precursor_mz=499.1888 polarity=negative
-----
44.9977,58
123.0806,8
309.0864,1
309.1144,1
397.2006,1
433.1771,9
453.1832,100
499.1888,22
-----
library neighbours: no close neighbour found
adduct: [M+HCOO]-
neutral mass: 454.1922
candidate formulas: C20H33ClF6S (+2.3 ppm), C13H30F3N6O6P (-2.3 ppm), C20H37Cl2N2O3P (-2.8 ppm), C24H32ClFO5 (-3.6 ppm), C18H32F2N4O3S2 (+4.9 ppm); 103 CHNOPSFCl formulas within 5 ppm
formula: C24H32ClFO5
class: Pregnane steroids
groups: ketone, alcohol, steroid-type tetracycle
smiles: CC1(C)OC2CC3C4CCC5=CC(=O)CCC5(C)C4(F)C(O)CC3(C)C2(C(=O)CCl)O1
name: halcinonide
instrument: Orbitrap ID-X
collision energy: merged NCE 15/20/60
